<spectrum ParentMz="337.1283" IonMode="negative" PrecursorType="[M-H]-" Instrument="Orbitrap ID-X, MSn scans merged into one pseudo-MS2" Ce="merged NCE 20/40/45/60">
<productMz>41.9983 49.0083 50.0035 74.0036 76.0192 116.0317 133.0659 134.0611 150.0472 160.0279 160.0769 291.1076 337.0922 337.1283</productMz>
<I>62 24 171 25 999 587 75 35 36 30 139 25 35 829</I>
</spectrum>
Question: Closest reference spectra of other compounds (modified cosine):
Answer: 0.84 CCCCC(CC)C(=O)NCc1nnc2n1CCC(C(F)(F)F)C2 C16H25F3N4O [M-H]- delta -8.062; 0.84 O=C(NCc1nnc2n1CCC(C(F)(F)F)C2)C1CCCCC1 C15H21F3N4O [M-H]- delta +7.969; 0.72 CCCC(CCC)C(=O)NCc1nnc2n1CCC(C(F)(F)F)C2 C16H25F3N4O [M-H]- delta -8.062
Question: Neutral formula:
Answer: C16H17F3N4O
Question: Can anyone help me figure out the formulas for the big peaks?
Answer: 150.0472 C7H5FN3-, 134.0611 C8H8NO-, 133.0659 C9H9O-, 41.9983 CNO-
Question: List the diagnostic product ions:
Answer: 41.9983 = cyanate
Question: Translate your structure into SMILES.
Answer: Cc1cccc(C(=O)NCc2nnc3n2CCC(C(F)(F)F)C3)c1
